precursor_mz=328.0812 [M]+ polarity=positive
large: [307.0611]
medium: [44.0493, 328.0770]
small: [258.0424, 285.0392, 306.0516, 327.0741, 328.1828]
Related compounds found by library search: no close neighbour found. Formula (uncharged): C16H16N4S2. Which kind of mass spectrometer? Orbitrap ID-X. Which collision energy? NCE 15.
